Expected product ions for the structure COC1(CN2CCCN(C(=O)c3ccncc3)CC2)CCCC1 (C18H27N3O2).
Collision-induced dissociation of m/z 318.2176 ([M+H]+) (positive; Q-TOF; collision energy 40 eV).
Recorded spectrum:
peak_mz | Relative intensity | label
---: | ---: | ---:
78.034 | 13 | C5H4N+
106.030 | 100 | C6H4NO+
108.045 | 21 | C6H6NO+
123.056 | 37 | C6H7N2O+
163.087 | 24 | C9H11N2O+
175.087 | 74 | C10H11N2O+
189.103 | 28 | C11H13N2O+
243.150 | 16 | C15H19N2O+
